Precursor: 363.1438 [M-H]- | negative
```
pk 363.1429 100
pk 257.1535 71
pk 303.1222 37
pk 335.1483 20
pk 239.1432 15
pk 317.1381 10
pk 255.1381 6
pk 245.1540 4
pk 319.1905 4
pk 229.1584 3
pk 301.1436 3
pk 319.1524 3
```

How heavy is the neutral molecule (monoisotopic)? 364.1522. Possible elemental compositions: C16H16N10O (+0.6 ppm), C19H24O7 (-3.1 ppm), C11H26ClFN4O6 (-3.9 ppm); 43 CHNOPSFCl formulas within 5 ppm. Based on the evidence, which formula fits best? C19H24O7. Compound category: Lipids and lipid-like molecules > Prenol lipids > Diterpenoids. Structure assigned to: Gibberellin A79. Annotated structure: C=C1CC23CC1CCC2C12OC(=O)C(C)(C(O)C(O)C1O)C2C3C(=O)O. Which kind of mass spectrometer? Orbitrap ID-X. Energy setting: NCE 20%.
